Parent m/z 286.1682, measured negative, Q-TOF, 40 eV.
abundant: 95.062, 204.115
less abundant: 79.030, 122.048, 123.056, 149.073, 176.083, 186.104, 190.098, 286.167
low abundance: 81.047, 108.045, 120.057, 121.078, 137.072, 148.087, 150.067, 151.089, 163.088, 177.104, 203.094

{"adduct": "[M-H]-", "neutral_mass": "287.1746", "formula": "C15H21N5O", "smiles": "Cc1[nH]nc(C(=O)N2CCCCC2c2ccnn2C)c1C"}
